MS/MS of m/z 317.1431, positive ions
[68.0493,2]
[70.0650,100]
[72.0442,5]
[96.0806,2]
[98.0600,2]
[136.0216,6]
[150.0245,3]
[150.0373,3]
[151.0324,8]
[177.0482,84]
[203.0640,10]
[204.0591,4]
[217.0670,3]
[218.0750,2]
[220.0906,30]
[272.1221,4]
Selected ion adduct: [M+H]+. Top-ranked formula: C16H20N4OS. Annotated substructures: lactam; tertiary amine; benzene ring; piperazine. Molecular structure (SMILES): O=C1NCCCC1N1CCN(c2nsc3ccccc23)CC1. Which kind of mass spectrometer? Orbitrap ID-X. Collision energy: NCE 60.
